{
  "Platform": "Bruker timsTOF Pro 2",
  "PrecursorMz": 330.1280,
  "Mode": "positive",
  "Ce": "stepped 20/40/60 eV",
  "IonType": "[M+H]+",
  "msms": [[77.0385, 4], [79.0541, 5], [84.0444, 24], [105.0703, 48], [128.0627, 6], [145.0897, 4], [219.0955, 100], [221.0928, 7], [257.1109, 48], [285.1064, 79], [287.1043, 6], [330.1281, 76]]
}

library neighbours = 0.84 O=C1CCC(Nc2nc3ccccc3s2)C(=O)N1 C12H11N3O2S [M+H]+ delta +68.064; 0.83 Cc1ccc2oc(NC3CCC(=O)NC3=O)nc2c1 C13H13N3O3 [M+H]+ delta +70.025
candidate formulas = C14H17F6NO (-2.2 ppm), C17H19N3O2S (+2.8 ppm), C9H24ClN7S2 (-4.8 ppm), C14H17F2N3O4 (+6.1 ppm), C14H15N7O3 (-8.9 ppm); 53 CHNOPSFCl formulas within 10 ppm
formula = C17H19N3O2S
fragments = 285.1064 C16H17N2OS+, 257.1109 C15H17N2S+, 219.0955 C12H15N2S+, 105.0703 C8H9+, 84.0444 C4H6NO+, 79.0541 C6H7+, 77.0385 C6H5+
diagnostic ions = 77.0385 = phenyl
smiles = Cc1ccc(Cc2sc(NC(=O)C3CCC(=O)N3)nc2C)cc1
